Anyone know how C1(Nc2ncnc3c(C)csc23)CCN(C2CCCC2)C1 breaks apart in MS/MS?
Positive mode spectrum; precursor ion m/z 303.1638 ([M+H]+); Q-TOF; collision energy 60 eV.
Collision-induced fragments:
strong (>30%): 190.044 [C9H8N3S+]
medium (5-30%): 70.065 [C4H8N+] 149.017 [C7H5N2S+] 166.044 [C7H8N3S+] 206.075 [C10H12N3S+] 218.075 [C11H12N3S+]
weak (<5%): 122.006
Collision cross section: 171.2
